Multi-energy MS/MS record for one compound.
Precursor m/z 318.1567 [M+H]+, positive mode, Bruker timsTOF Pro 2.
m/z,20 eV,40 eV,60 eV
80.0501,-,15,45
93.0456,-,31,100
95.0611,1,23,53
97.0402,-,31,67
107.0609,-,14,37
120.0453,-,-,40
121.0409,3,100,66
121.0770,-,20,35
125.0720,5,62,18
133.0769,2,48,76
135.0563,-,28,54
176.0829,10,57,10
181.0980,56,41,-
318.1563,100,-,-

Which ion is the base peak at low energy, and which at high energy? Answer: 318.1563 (C15H20N5O3+) and 93.0456 (C5H5N2+), respectively.
Exercise: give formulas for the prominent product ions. 181.0980 C9H13N2O2+; 176.0829 C9H10N3O+; 135.0563 C7H7N2O+; 133.0769 C8H9N2+; 125.0720 C6H9N2O+; 121.0770 C7H9N2+; 121.0409 C6H5N2O+; 120.0453 C7H6NO+
Molecular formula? C15H19N5O3
Propose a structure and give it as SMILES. CCn1cc(OC2COCC2NC(=O)c2ccc(C)nn2)cn1
